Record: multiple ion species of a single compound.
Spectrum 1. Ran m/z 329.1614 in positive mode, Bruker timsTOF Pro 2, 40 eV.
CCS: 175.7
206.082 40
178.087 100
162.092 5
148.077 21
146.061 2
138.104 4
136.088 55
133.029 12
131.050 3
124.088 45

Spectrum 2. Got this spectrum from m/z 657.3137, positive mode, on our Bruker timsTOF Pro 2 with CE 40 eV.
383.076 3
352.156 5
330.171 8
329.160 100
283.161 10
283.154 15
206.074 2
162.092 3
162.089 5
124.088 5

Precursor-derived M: 328.1541 from 329.1614 as [M+H]+, 328.1532 from 657.3137 as [2M+H]+.
Formula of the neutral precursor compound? C17H20N4O3. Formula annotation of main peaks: from the [2M+H]+ precursor, 329.160 C17H21N4O3+; 124.088 C6H10N3+. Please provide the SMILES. O=C(O)C1c2ccccc2OCCN1Cc1nnc2n1CCCC2.
